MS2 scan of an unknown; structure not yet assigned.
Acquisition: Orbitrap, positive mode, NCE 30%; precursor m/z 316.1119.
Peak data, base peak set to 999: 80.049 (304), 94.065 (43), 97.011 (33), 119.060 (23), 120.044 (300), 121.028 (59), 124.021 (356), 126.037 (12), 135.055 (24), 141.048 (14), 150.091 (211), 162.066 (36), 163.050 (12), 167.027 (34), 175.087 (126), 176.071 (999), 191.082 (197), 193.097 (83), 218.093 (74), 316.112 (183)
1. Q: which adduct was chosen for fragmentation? [M+H]+
2. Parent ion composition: C16H18N3O2S+
3. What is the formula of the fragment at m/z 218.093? C11H12N3O2+
4. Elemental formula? C16H17N3O2S
5. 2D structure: CCC(=O)Nc1ccc(C(=O)NN=Cc2sccc2C)cc1
